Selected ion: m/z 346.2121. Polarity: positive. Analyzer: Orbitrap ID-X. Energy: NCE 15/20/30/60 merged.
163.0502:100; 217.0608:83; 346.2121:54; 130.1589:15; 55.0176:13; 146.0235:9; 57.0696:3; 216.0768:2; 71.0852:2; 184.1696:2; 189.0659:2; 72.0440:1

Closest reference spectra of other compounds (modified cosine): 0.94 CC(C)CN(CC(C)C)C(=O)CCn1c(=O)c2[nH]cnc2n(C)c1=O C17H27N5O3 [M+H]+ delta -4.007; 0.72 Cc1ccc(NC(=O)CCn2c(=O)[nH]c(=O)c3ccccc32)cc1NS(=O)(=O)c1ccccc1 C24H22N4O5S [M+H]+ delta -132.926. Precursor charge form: [M+H]+. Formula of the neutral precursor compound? C19H27N3O3. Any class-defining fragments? 57.0696 = butyl cation. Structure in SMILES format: CCCCC(CC)CNC(=O)CCn1c(=O)[nH]c2ccccc2c1=O.
